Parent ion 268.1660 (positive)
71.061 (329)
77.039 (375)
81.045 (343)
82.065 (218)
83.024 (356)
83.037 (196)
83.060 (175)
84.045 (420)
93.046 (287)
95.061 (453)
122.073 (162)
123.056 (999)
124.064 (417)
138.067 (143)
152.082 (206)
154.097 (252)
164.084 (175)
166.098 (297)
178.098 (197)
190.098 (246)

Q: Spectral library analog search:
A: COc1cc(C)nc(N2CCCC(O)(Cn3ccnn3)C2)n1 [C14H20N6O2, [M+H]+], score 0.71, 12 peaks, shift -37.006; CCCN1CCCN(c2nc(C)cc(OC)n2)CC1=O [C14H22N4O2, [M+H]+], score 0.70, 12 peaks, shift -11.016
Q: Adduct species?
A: [M+H]+
Q: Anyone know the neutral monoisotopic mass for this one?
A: 267.1583
Q: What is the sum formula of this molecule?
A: C13H21N3O3
Q: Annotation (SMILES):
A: COc1cc(C)nc(N(C)CC2(O)CCOCC2)n1
Q: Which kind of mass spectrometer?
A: Bruker timsTOF Pro 2
Q: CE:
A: 60 eV
Q: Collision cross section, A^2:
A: 158.9
